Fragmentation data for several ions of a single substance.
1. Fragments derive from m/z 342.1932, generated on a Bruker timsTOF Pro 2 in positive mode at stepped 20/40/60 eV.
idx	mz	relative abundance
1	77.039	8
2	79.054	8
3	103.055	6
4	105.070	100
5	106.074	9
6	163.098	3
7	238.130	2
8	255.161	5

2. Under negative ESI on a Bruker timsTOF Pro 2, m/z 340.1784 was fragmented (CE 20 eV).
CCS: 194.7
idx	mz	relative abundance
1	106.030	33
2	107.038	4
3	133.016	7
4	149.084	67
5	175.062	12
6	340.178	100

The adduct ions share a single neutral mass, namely 341.1859 from 342.1932 as [M+H]+; 341.1857 from 340.1784 as [M-H]-.
formula: C18H23N5O2
fragments: from the [M-H]- precursor, 175.062 C8H7N4O-; 149.084 C7H9N4-; 133.016 C5HN4O-; 107.038 C4H3N4-
smiles: Cc1ccc(CN(CCO)C(=O)Nc2nn(C(C)C)cc2C#N)cc1
